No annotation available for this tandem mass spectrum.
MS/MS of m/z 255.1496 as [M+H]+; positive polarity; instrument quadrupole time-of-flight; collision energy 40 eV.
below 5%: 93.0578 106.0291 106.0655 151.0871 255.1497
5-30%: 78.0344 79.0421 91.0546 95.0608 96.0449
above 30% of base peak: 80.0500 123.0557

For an [M+H]+ ion, the uncharged species has mass 255.1496 - 1.0073 = 254.1423 Da.
Formula: C16H18N2O, +1.6 ppm, RDBE 9 (one of 12 candidates at 10 ppm).
Fragment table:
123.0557 C6H7N2O+, loss of C10H12
96.0449 C5H6NO+, loss of C11H13N
95.0608 C5H7N2+, loss of C11H12O
80.0500 C5H6N+, loss of C11H13NO
79.0421 C5H5N+, loss of C11H14NO
Annotation: CC(CCc1ccccc1)NC(=O)c1ccncc1, C16H18N2O
